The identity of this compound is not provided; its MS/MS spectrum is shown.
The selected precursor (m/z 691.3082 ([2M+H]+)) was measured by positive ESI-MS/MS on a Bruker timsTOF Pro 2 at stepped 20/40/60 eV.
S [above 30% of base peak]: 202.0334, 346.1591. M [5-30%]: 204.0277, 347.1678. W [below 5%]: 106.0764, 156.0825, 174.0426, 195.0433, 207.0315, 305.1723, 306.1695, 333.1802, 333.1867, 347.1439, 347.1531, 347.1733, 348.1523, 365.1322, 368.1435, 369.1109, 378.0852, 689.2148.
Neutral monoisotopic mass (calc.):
345.1511
The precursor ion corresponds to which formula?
C36H47N6O4S2+
What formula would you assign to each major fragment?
202.0334 C11H8NOS+
Give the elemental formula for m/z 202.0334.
C11H8NOS+
What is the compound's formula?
C18H23N3O2S
What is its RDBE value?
9
Functional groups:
amide; alcohol; tertiary amine; benzene ring; pyrrolidine; thiazole
Identify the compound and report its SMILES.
Cc1nc(-c2ccccc2)c(C(=O)N2CCC(O)(CN(C)C)C2)s1
Compound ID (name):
3-[(dimethylamino)methyl]-1-(2-methyl-4-phenyl-1,3-thiazole-5-carbonyl)pyrrolidin-3-ol
